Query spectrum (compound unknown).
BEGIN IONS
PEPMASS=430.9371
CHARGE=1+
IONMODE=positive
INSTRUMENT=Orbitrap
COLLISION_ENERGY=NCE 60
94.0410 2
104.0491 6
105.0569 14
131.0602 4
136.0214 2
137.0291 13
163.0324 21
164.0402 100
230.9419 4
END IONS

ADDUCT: [M+H]+
FORMULA: C14H11IN2O2S2
SMILES: s1c(NS(=O)(=O)c2ccc(I)cc2)nc2c(C)cccc12
